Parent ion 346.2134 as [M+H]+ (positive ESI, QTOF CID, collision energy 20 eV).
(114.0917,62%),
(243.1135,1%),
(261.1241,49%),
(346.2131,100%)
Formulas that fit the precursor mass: C19H27N3O3 (+2.6 ppm), C18H32ClNO3 (-2.7 ppm), C19H30ClF2N (+7.6 ppm), C16H28F5NO (-8.6 ppm); 27 CHNOPSFCl formulas within 10 ppm
Provide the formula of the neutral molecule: C19H27N3O3
Note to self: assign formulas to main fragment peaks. 261.1241 C14H17N2O3+, 114.0917 C6H12NO+
Structure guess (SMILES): O=C(CN1CCC(O)CC1)Nc1ccccc1C(=O)NC1CCCC1
